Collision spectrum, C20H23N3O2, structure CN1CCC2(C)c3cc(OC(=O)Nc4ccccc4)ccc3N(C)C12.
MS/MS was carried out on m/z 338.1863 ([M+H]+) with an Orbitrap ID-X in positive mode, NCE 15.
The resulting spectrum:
281.129 100
162.091 38
295.144 7
338.186 6
176.107 4
